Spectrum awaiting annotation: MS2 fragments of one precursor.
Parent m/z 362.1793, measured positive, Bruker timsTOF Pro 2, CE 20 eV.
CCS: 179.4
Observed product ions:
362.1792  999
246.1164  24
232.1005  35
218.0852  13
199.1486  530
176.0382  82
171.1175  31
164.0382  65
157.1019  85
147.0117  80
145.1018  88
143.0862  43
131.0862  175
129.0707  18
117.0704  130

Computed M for [M+H]+: 362.1793 - 1.0073 = 361.1720
formula_candidates=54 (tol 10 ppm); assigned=C20H27NO3S; error=+2.4 ppm; rdbe=8
Given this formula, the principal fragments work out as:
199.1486 C15H19+, loss of C5H9NO3S
157.1019 C12H13+, loss of C8H15NO3S
145.1018 C11H13+, loss of C9H15NO3S
131.0862 C10H11+, loss of C10H17NO3S
117.0704 C9H9+, loss of C11H19NO3S
Record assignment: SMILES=CS(=O)(=O)C1(C(=O)N2CCCC3(CCCCc4ccccc43)C2)CC1; formula=C20H27NO3S
